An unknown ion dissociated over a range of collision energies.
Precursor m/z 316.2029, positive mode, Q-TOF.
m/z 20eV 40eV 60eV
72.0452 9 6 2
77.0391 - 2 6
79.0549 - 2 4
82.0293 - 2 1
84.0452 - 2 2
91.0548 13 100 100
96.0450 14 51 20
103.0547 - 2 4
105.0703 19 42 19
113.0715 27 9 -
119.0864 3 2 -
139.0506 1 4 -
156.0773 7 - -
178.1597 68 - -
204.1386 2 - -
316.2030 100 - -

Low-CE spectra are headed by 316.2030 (C18H26N3O2+); high-CE spectra are headed by 91.0548 (C7H7+).
Adduct: [M+H]+
Formula: C18H25N3O2
Smiles: c1ccccc1CC(CNC(=O)NCc1cc(C)no1)C(C)C
